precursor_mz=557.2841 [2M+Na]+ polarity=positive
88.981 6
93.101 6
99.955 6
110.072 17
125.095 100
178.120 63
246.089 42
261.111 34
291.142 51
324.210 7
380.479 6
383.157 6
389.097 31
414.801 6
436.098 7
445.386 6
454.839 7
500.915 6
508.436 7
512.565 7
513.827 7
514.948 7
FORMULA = C14H21NO4
SMILES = CCOC1CC(NC(=O)C2CC2C(=O)O)C12CCC2
INSTRUMENT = Bruker timsTOF Pro 2
COLLISION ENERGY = 60 eV
CCS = 225.8
